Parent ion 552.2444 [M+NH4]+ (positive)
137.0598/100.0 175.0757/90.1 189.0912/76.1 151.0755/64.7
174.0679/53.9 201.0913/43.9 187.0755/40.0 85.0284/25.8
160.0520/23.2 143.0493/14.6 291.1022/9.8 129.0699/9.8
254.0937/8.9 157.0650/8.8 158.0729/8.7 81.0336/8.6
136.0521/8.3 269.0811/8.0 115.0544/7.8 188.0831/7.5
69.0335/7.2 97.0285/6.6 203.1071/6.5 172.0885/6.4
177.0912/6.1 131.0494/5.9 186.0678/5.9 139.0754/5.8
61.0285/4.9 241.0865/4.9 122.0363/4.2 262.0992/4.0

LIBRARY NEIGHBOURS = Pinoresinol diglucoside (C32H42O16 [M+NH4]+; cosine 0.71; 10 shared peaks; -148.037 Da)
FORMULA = C27H34O11
PRECURSOR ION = C27H38NO11+
FRAGMENTS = 201.0913 C13H13O2+; 189.0912 C12H13O2+; 187.0755 C12H11O2+; 175.0757 C11H11O2+; 174.0679 C11H10O2+; 151.0755 C9H11O2+; 137.0598 C8H9O2+; 85.0284 C4H5O2+
CLASS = Lignan glycosides
NP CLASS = Shikimates and Phenylpropanoids; Lignans
SMILES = COc1ccc(C2OCC3C(c4ccc(OC5OC(CO)C(O)C(O)C5O)c(OC)c4)OCC23)cc1OC
NAME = Phillyrin
MAIN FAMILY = Oleaceae
INSTRUMENT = Orbitrap ID-X
COLLISION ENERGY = NCE 60%
